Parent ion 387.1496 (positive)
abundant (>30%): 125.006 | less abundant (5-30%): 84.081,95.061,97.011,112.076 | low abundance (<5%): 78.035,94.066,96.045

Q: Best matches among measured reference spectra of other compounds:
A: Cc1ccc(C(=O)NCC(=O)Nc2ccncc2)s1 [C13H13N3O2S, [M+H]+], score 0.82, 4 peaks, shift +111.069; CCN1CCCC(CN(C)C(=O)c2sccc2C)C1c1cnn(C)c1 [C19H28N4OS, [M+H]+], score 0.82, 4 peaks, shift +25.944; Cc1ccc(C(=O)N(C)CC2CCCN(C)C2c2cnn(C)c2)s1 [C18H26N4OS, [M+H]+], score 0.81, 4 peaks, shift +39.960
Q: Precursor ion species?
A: [M+H]+
Q: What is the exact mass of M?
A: 386.1413
Q: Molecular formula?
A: C19H22N4O3S
Q: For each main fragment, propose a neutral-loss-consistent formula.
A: 125.006 C6H5OS+; 112.076 C6H10NO+; 97.011 C5H5S+; 95.061 C5H7N2+; 84.081 C5H10N+
Q: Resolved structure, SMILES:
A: Cc1ccc(C(=O)NCC(=O)N2CCC(C(=O)Nc3ccncc3)CC2)s1
Q: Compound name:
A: 1-{2-[(5-methylthiophen-2-yl)formamido]acetyl}-N-(pyridin-4-yl)piperidine-4-carboxamide
Q: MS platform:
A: Bruker timsTOF Pro 2
Q: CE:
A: 60 eV
Q: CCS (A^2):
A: 191.3
